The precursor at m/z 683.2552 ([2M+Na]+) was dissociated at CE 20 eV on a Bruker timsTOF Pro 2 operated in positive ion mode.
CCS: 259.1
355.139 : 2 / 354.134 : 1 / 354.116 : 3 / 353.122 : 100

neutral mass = 330.1328
formula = C16H18N4O4
fragments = 353.122 C16H18N4NaO4+
